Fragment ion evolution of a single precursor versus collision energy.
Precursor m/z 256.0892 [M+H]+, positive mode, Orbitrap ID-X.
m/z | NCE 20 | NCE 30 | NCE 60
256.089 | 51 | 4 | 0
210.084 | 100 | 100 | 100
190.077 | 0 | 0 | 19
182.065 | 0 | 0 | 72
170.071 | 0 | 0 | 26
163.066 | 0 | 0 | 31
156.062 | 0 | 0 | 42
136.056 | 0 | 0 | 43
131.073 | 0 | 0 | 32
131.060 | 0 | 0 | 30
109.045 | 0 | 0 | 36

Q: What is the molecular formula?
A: C11H11F2N3O2
Q: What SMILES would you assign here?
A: c12nc(C)cc(C(F)F)c1c(C)nn2CC(=O)O
